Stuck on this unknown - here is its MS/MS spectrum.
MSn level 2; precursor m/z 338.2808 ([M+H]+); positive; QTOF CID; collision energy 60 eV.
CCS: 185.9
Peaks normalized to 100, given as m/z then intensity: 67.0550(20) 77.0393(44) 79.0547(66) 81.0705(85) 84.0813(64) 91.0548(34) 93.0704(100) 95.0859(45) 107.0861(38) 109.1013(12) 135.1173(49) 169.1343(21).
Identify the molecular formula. C19H35N3O2
What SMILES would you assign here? CN(C)C1CCCC(NC(=O)N2CC(O)CC2C2CCCCC2)C1
So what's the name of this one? 2-cyclohexyl-N-[3-(dimethylamino)cyclohexyl]-4-hydroxypyrrolidine-1-carboxamide
